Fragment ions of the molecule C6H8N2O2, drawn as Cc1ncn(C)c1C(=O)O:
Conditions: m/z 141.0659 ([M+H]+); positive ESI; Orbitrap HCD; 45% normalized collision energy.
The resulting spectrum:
abundant (above 30% of base peak) | 141.0665 [C6H9N2O2+] / 97.0763 [C5H9N2+] / 56.0496 / 42.0340
less abundant (5-30%) | 127.0507 [C5H7N2O2+] / 123.0557 [C6H7N2O+] / 109.0400 [C5H5N2O+] / 95.0606 [C5H7N2+] / 86.0037 / 82.0289 / 70.0652 / 68.0496 / 54.0339
low abundance (below 5%) | 81.0449 [C4H5N2+] / 68.0133 / 41.0387
